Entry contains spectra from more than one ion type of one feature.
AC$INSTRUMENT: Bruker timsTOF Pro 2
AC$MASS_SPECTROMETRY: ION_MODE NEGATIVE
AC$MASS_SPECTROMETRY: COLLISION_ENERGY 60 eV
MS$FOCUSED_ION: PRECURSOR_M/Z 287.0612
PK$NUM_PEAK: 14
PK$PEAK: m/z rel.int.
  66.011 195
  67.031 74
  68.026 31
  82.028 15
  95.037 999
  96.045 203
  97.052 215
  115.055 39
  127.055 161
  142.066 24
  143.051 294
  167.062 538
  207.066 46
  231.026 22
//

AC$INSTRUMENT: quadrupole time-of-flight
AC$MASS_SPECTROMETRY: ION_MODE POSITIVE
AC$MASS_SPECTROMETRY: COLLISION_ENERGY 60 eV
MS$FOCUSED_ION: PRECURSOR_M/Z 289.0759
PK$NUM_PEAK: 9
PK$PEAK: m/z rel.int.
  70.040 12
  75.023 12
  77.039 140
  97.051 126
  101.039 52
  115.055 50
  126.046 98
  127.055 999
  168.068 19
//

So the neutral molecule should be 288.0685 from 287.0612 as [M-H]-, 288.0686 from 289.0759 as [M+H]+.
1. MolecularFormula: C13H12N4O2S
2. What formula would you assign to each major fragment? from the [M+H]+ precursor, 127.055 C10H7+; 126.046 C10H6+; 97.051 C3H5N4+; 77.039 C6H5+
3. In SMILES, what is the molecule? Cn1ncnc1NS(=O)(=O)c1cccc2ccccc12
